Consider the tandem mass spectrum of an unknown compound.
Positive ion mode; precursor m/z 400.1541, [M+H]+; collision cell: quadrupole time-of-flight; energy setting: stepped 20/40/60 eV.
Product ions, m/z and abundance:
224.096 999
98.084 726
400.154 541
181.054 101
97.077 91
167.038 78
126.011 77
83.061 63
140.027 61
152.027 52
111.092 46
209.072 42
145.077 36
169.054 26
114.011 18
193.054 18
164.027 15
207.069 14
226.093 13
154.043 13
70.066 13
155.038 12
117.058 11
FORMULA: C20H22ClN5O2
SMILES: COc1ccc(-c2noc(CN3CCN(Cc4ncccc4Cl)CC3)n2)cc1
